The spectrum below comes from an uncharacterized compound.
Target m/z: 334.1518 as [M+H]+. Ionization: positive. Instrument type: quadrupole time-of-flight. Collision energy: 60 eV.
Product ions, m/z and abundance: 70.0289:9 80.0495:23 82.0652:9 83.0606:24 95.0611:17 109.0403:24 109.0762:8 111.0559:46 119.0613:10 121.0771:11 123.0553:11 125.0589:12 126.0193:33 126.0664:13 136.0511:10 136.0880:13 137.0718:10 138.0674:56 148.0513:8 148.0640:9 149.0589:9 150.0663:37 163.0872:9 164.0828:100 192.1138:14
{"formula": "C15H19N5O4", "smiles": "COc1cc(C(=O)NC2CCCN(c3nccn(C)c3=O)C2)on1"}
